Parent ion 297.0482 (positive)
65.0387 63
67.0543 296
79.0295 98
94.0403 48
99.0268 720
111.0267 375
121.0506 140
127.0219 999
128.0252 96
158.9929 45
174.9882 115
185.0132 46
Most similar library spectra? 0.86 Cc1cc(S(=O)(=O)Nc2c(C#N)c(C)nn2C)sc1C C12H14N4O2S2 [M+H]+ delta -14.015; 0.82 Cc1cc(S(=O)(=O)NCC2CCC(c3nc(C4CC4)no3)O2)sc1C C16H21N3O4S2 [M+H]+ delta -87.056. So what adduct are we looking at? [M+H]+. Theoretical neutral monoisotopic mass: 296.0402. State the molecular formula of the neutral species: C11H12N4O2S2. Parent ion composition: C11H13N4O2S2+. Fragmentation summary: 185.0132 C5H5N4O2S+; 174.9882 C6H7O2S2+; 158.9929 C6H7OS2+; 121.0506 C5H5N4+; 111.0267 C6H7S+; 99.0268 C5H7S+; 94.0403 C4H4N3+; 79.0295 C4H3N2+. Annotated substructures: nitrile; sulfonamide; thiophene; pyrazole. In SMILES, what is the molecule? Cc1cc(S(=O)(=O)Nc2c(C#N)cnn2C)sc1C. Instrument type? Bruker timsTOF Pro 2. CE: 40 eV. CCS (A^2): 164.4.
